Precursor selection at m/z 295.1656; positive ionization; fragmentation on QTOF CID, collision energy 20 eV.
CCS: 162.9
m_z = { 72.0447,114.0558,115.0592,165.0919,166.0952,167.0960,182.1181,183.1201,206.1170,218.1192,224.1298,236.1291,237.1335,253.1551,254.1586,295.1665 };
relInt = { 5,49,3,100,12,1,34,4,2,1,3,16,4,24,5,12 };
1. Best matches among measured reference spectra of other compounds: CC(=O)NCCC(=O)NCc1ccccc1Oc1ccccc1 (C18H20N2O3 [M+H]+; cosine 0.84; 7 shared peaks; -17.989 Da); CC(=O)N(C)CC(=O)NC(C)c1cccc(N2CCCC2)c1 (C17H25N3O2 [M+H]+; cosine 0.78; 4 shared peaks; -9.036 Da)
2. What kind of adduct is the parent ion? [M+H]+
3. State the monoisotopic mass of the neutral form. 294.1580
4. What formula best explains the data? C15H22N2O4
5. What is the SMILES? COc1ccc(CCNC(=O)CCNC(C)=O)cc1OC
